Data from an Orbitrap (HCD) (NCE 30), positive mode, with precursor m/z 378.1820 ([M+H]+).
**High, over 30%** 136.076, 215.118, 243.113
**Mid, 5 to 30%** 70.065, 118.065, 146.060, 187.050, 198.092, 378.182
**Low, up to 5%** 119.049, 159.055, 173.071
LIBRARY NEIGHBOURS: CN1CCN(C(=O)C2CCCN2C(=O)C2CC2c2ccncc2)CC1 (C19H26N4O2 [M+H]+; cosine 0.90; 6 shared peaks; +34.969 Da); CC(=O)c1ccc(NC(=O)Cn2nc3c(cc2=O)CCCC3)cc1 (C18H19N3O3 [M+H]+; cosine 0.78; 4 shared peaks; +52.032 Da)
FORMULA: C22H23N3O3
RDBE: 13
GROUPS: amide, ketone, benzene ring
SMILES: CC(C)Cn1nc(CC(=O)NCC(=O)c2ccccc2)c2ccccc2c1=O
NAME: EiM08-38448
